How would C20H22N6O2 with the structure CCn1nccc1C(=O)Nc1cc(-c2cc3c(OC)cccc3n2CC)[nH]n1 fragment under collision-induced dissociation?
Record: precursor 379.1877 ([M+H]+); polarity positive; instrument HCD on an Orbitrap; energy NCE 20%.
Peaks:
- Big peaks, 30-100%: 379.188 [C20H23N6O2+]
- Mid-size peaks, 5-30%: 361.177 [C20H21N6O+]
- Small peaks, 0-5%: 283.119 [C15H15N4O2+] 364.165 [C19H20N6O2+]
